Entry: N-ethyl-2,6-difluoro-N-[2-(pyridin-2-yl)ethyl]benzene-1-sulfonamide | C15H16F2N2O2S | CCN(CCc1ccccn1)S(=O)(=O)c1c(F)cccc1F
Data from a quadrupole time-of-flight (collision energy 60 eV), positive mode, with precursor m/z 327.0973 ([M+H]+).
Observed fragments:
strong (>30%): 113.020 [C6H3F2+] 129.015 106.065 [C7H8N+] 93.057 [C6H7N+]
medium (5-30%): 78.034 [C5H4N+] 101.020 176.982 [C6H3F2O2S+] 141.026
weak (<5%): 92.050 [C6H6N+] 63.023 [C5H3+] 77.038 [C6H5+] 121.076 [C7H9N2+]
CCS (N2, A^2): 162.6
